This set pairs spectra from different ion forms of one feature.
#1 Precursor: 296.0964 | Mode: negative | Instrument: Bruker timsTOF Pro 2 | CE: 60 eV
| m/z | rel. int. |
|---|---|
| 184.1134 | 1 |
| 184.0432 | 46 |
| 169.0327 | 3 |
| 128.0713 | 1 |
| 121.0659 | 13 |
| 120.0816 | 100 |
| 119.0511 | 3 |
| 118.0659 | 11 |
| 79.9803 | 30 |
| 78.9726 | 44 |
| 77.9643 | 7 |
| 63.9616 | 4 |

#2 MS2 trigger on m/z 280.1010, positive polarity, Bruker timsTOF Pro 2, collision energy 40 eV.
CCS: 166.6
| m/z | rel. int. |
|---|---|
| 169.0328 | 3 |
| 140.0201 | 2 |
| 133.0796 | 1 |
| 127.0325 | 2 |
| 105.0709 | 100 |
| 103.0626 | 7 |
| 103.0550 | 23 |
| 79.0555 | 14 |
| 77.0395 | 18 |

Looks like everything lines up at 297.1037 from 296.0964 as [M-H]-; 297.1043 from 280.1010 as [M+H-H2O]+ neutral.
Determine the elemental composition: C14H19NO4S
What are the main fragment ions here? from the [M+H-H2O]+ precursor, 105.0709 C8H9+; 103.0626 C4H9NO2+; 103.0550 C8H7+; 79.0555 C6H7+; 77.0395 C6H5+
Connectivity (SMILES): Cc1ccc(S(=O)(=O)NC2CCC(C(=O)O)C2)cc1C
